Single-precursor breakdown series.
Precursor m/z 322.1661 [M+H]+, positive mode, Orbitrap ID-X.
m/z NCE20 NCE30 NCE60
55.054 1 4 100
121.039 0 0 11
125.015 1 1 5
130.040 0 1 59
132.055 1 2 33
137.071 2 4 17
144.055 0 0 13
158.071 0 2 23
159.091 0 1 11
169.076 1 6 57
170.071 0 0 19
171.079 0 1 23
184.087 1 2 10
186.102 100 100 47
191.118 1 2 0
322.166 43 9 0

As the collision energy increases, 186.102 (C11H12N3+) gives way to 55.054 (C4H7+) as the dominant ion.
- Note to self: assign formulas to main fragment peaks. 186.102 C11H12N3+; 171.079 C10H9N3+; 170.071 C10H8N3+; 169.076 C11H9N2+; 159.091 C10H11N2+; 158.071 C9H8N3+; 144.055 C8H6N3+; 137.071 C7H9N2O+
- Which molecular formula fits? C18H19N5O
- Any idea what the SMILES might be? C1CC1c1ccc(OCC2CCN(c3cnccc3C#N)C2)nn1
